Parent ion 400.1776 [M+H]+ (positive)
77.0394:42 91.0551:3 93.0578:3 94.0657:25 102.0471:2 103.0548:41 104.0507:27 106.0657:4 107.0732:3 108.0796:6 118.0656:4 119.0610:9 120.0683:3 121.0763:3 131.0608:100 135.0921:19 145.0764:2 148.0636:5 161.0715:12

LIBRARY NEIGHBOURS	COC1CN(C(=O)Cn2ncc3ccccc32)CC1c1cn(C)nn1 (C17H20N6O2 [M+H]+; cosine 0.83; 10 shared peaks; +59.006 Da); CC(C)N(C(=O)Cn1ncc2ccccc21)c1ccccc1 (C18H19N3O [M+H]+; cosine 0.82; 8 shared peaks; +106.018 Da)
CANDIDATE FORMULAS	C23H21N5O2 (+2.0 ppm), C18H22ClN9 (+4.1 ppm), C23H26FNO2S (+8.8 ppm); 90 CHNOPSFCl formulas within 10 ppm
FORMULA	C23H21N5O2
DIAGNOSTIC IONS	77.0394 = phenyl
GROUPS	amide; urea; benzene ring; pyrazole
SMILES	Cc1ccc(NC(=O)Nc2ccccc2)cc1NC(=O)Cn1cc2ccccc2n1
INSTRUMENT	Bruker timsTOF Pro 2
COLLISION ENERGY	60 eV
CCS	197.8
